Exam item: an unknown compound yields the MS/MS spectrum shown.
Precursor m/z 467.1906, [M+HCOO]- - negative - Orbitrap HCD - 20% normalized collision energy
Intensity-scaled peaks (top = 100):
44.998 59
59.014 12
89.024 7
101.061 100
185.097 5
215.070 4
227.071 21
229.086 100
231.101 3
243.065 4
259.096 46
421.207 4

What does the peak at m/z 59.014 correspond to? C2H3O2-. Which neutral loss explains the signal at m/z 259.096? C8H16O6. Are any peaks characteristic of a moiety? 59.014 = acetate or sugar cross-ring ion. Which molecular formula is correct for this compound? C22H30O8. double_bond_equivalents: 8. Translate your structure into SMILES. C=C1C(=O)OC2C=C(CO)CCC=C(CO)C(OC(C)=O)C(OC(=O)C(C)CC)C12.
